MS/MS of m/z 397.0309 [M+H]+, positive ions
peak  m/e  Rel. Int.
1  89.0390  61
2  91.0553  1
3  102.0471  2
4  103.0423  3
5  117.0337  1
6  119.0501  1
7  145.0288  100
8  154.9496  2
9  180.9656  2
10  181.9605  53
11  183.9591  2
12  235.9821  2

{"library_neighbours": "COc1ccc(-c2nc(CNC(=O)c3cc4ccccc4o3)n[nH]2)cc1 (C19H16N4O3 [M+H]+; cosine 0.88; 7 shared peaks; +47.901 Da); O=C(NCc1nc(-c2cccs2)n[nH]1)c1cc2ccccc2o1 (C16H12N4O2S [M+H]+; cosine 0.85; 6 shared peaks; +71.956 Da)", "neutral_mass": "396.0222", "formula": "C18H13BrN4O2", "fragments": "145.0288 C9H5O2+; 89.0390 C7H5+", "name": "N-{[3-(4-bromophenyl)-1H-1,2,4-triazol-5-yl]methyl}-1-benzofuran-2-carboxamide", "smiles": "c1c(C(=O)NCc2nc(-c3ccc(Br)cc3)n[nH]2)oc2ccccc12", "instrument": "Bruker timsTOF Pro 2", "collision_energy": "60 eV"}
